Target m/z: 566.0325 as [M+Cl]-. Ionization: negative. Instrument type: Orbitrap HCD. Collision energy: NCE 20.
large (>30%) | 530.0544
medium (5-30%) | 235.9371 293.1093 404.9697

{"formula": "C21H21F3IN3O2", "fragments": "530.0544 C21H20F3IN3O2-; 235.9371 C6H4FIN-", "class": "Benzenoids > Benzene and substituted derivatives > Benzoic acids and derivatives", "smiles": "O=C(c1ccc(F)c(F)c1Nc1ccc(I)cc1F)N1CC(O)(C2CCCCN2)C1", "name": "Cobimetinib"}
